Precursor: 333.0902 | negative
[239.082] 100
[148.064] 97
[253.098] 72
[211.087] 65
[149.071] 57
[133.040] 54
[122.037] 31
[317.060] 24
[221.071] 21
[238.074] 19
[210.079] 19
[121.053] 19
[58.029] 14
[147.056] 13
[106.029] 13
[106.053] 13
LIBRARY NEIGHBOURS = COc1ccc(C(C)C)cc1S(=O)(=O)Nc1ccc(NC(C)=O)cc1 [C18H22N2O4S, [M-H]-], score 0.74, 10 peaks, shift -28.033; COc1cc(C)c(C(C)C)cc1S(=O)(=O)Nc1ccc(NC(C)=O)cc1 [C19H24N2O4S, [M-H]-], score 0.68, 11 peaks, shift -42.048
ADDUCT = [M-H]-
FORMULA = C16H18N2O4S
FRAGMENTS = 149.071 C8H9N2O-, 148.064 C8H8N2O-, 133.040 C7H5N2O-
GROUPS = amide, methoxy, aniline nitrogen, sulfonamide, benzene ring
SMILES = COc1ccc(C)cc1S(=O)(=O)Nc1ccc(NC(C)=O)cc1
INSTRUMENT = Orbitrap ID-X
COLLISION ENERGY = NCE 60
